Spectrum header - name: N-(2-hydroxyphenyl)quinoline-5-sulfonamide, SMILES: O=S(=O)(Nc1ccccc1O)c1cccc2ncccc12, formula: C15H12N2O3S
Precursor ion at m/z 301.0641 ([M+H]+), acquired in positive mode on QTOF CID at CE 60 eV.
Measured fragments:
129.058 <999> [C9H7N+]
102.047 <180>
128.050 <94> [C9H6N+]
103.045 <41>
109.052 <36> [C6H7NO+]
78.046 <33> [C6H6+]
80.050 <21> [C5H6N+]
Collision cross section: 163.2
